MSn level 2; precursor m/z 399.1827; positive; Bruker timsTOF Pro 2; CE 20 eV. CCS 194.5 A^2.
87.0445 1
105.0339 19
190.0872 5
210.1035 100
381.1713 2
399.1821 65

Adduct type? [M+H]+. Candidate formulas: C24H22N4O2 (+2.9 ppm), C16H23F5N4O2 (+3.3 ppm), C17H32Cl2N2O4 (+3.8 ppm), C18H33ClFO4P (-8.7 ppm); 104 CHNOPSFCl formulas within 10 ppm. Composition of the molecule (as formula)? C24H22N4O2. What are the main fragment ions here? 210.1035 C13H12N3+; 190.0872 C11H12NO2+; 105.0339 C7H5O+. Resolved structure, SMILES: c1ccccc1C(=O)NCCCC(=O)Nc1ccccc1-c1nc2ccccc2[nH]1. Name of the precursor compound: N-[2-(1H-1,3-benzodiazol-2-yl)phenyl]-4-(phenylformamido)butanamide.
